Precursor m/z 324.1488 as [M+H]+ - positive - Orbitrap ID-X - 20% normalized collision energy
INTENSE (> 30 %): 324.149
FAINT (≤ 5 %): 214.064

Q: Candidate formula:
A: C14H21N5O2S
Q: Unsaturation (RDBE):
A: 7
Q: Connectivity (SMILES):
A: Cc1cnn(CC2CN(S(=O)(=O)c3c(C)nn(C)c3C)C2)c1
